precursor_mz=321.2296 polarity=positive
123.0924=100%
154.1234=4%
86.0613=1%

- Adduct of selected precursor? [M+H]+
- Anyone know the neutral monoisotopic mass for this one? 320.2212
- Deduce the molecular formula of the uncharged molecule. C17H28N4O2
- Ion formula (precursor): C17H29N4O2+
- Assigned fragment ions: 154.1234 C9H16NO+; 123.0924 C7H11N2+
- Candidate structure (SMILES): Cc1nn(C)c(C)c1CNC(=O)C1COCCN1CC1CCC1
- Instrument: Bruker timsTOF Pro 2
- Collision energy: 40 eV
- CCS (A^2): 180.7
